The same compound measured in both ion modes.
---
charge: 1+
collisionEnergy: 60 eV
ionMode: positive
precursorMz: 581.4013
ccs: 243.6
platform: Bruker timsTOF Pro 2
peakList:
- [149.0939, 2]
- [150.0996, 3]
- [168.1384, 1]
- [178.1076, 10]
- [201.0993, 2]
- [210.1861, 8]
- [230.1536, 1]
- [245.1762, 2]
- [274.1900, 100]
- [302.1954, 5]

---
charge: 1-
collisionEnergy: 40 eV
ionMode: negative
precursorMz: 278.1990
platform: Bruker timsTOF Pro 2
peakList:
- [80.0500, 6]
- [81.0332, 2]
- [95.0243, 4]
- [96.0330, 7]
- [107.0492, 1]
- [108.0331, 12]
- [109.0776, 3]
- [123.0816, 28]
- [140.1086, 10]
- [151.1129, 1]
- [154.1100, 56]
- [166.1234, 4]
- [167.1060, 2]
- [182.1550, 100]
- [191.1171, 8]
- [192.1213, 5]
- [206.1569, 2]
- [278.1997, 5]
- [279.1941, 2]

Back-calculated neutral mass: 279.2060 from 581.4013 as [2M+Na]+, 279.2063 from 278.1990 as [M-H]-.
Question: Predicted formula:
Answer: C14H25N5O
Question: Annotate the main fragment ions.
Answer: from the [2M+Na]+ precursor, 302.1954 C14H25N5NaO+, 210.1861 C13H24NO+, 178.1076 C8H12N5+
Question: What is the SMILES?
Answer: CC(C)N(CCc1nn[nH]n1)C(=O)C1C(C)(C)C1(C)C
